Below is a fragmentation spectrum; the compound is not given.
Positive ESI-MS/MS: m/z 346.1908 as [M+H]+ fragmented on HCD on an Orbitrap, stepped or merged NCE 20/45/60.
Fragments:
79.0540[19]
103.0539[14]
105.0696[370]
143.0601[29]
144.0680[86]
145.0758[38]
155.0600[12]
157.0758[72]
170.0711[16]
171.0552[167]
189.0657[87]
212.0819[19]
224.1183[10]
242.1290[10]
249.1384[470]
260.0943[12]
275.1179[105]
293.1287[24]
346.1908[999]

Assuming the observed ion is [M+H]+, M is 346.1908 - 1.0073 = 345.1835 Da.
Accurate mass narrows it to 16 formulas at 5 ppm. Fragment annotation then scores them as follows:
C14H27N5O3S +0.2 ppm, 56%
C12H21F2N9O -0.5 ppm, 65%
C22H23N3O -1.7 ppm, 93%
C14H25ClFN7 -2.5 ppm, 51%
C15H20FN9 +2.8 ppm, 73%
Second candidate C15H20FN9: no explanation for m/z 171.0552. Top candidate C22H23N3O: C10H7N2O+.
The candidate C22H23N3O wins on explained fragment intensity; error -1.7 ppm, RDBE 13.
Interpreting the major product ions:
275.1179 C18H15N2O+, loss of C4H9N
249.1384 C17H17N2+, loss of C5H7NO
171.0552 C10H7N2O+, loss of C12H17N
157.0758 C10H9N2+, loss of C12H15NO
145.0758 C9H9N2+, loss of C13H15NO
144.0680 C9H8N2+, loss of C13H16NO
105.0696 C8H9+, loss of C14H15N3O
Fragment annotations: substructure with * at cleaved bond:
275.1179 *C(=O)c1cc(-c2ccncc2)cn1Cc1ccccc1C
249.1384 *c1cc(-c2ccncc2)cn1Cc1ccccc1C
171.0552 *C(=O)c1cc(-c2ccncc2)cn1*
157.0758 *Cn1cc(-c2ccncc2)cc1*
Which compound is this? N-(CYCLOPROPYLMETHYL)-1-[(2-METHYLPHENYL)METHYL]-4-(PYRIDIN-4-YL)-1H-PYRROLE-2-CARBOXAMIDE, C22H23N3O, SMILES Cc1ccccc1Cn1cc(-c2ccncc2)cc1C(=O)NCC1CC1.
